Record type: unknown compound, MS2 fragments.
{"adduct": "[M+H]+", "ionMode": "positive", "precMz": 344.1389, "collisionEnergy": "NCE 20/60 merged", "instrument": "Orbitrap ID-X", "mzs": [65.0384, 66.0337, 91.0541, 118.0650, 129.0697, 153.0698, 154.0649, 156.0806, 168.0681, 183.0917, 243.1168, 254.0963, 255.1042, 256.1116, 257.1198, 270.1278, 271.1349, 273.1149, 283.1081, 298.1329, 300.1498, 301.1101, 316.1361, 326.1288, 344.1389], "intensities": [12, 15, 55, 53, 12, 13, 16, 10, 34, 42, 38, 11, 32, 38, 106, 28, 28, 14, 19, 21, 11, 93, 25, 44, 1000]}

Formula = C21H17N3O2
Smiles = Cc1ccc(-c2cc(C(=O)O)c3c(-c4ccc(C)cc4)[nH]nc3n2)cc1
